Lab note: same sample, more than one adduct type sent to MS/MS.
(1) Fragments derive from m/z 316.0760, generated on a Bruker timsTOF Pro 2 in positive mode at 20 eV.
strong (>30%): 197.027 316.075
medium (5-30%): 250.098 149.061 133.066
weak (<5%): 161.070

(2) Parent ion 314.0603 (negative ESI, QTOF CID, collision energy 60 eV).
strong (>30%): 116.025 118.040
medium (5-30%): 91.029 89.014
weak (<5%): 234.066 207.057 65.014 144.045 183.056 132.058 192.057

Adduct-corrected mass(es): 315.0687 from 316.0760 as [M+H]+, 315.0676 from 314.0603 as [M-H]-.
Q: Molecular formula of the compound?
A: C15H13N3O3S
Q: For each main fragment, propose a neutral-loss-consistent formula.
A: from the [M+H]+ precursor, 197.027 C9H9O3S+; 133.066 C9H9O+
Q: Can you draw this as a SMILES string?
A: CC1Cc2cc(S(=O)(=O)Nc3ccc(C#N)cn3)ccc2O1
